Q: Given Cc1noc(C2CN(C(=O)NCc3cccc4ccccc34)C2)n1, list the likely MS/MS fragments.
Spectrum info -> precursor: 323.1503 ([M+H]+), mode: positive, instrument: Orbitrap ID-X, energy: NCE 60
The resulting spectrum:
intense, > 30 %: 141.0695 | moderate, 5–30 %: 55.0176 111.0549 115.0539 | faint, ≤ 5 %: 82.0284
